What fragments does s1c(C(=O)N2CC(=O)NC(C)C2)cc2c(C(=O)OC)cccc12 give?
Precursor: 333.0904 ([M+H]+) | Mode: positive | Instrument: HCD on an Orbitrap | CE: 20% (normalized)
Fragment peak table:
strong (>30%): 219.011 [C11H7O3S+] 319.075 [C15H15N2O4S+]
medium (5-30%): 276.069 [C14H14NO3S+]
weak (<5%): 113.071 [C5H9N2O+]
